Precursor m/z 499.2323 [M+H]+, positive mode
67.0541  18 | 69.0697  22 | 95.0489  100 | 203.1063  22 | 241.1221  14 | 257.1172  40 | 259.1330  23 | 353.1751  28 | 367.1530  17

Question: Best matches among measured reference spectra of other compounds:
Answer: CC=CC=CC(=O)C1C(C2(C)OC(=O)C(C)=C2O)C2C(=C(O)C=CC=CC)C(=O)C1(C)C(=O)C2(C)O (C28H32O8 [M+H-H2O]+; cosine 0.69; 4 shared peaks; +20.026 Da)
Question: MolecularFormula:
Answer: C28H34O8
Question: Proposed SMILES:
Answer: CC=CC=CC(O)=C1C(=O)C2(C)C(=O)C(C)(O)C1C(C1(C)OC(=O)C(C)=C1O)C2C(=O)CCC=CC
Question: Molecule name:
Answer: Dihydrotrichotetronine
Question: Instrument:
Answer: Orbitrap ID-X
Question: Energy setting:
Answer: NCE 30%
